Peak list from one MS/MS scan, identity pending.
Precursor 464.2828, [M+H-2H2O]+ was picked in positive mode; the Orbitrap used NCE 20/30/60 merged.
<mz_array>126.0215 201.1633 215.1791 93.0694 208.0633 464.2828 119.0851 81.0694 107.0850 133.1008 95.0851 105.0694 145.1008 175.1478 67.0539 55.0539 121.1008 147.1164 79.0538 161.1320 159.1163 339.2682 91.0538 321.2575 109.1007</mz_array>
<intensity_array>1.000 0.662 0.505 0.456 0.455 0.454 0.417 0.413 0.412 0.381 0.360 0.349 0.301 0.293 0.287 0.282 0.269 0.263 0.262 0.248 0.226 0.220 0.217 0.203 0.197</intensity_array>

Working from [M+H-2H2O]+: M = 464.2828 + 35.0139 = 499.2967 Da.
Taking C26H45NO6S from the 52 candidates at 5 ppm (-0.2 ppm error, RDBE 5).
Reading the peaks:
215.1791 C16H23+, loss of C10H19NO4S
208.0633 C7H14NO4S+, loss of C19H28
201.1633 C15H21+, loss of C11H21NO4S
126.0215 C2H8NO3S+, loss of C24H34O
93.0694 C7H9+, loss of C19H33NO4S
Parts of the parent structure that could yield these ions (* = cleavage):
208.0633 *C(C)CCC(=O)NCCS(=O)(=O)O
126.0215 *NCCS(=O)(=O)O
From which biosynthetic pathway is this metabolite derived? Terpenoids > Steroids > Cholane steroids
Which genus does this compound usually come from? Homo
The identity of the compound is CC(CCC(=O)NCCS(=O)(=O)O)C1CCC2C3C(O)CC4CC(O)CCC4(C)C3CCC12C, formula C26H45NO6S.
